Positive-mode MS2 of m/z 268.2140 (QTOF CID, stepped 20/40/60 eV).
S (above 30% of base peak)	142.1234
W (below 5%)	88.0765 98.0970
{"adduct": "[M+H]+", "neutral_mass": "267.2059", "precursor_ion": "C13H26N5O+", "fragments": "142.1234 C8H16NO+, 98.0970 C6H12N+, 88.0765 C4H10NO+", "formula": "C13H25N5O", "rdbe": "4", "groups": "alcohol; tertiary amine", "name": "{1-[(1-tert-butyl-1H-1,2,3,4-tetrazol-5-yl)methyl]azepan-2-yl}methanol", "smiles": "CC(C)(C)n1nnnc1CN1CCCCCC1CO"}
